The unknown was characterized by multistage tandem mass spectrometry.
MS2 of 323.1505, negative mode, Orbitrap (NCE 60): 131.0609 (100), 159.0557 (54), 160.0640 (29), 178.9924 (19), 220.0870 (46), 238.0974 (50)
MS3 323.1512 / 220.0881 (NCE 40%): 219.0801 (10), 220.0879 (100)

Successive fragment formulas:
C18H19N4O2-, minus C4H9NO2 gives C14H10N3-
adduct	[M-H]-
formula	C18H20N4O2
smiles	CC(N)CC(=O)Nc1ccc2c(c1)CCN2C(=O)c1cccnc1
